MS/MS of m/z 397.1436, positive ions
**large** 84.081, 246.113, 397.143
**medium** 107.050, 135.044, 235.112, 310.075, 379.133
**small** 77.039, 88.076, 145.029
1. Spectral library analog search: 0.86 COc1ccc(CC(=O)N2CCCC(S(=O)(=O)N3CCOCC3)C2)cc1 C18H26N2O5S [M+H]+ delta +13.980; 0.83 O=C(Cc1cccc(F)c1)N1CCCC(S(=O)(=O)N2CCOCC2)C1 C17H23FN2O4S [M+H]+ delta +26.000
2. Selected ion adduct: [M+H]+
3. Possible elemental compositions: C24H22F2OS (+1.0 ppm), C18H24N2O6S (+2.1 ppm), C15H23ClF2N4O4 (-3.2 ppm), C12H28ClF2N4O2PS (+9.1 ppm); 159 CHNOPSFCl formulas within 10 ppm
4. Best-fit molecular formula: C18H24N2O6S
5. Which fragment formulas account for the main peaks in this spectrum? 310.075 C14H16NO5S+; 246.113 C14H16NO3+; 135.044 C8H7O2+; 107.050 C7H7O+; 84.081 C5H10N+
6. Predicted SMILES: C(=O)(O)c1ccc(CC(=O)N2CCCC(S(=O)(=O)N3CCOCC3)C2)cc1
7. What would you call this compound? 4-{2-[3-(morpholine-4-sulfonyl)piperidin-1-yl]-2-oxoethyl}benzoic acid
8. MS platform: Bruker timsTOF Pro 2
9. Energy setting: 20/40/60 eV combined
10. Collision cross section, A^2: 192.6
